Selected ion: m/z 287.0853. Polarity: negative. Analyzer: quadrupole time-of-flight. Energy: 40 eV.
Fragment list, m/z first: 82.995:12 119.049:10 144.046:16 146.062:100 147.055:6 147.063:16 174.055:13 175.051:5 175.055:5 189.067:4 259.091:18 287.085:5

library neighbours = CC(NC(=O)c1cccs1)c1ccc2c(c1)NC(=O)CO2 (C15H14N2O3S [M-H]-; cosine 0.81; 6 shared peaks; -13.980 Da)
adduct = [M-H]-
formula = C15H16N2O2S
smiles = CC(NCc1ccsc1)c1ccc2c(c1)NC(=O)CO2
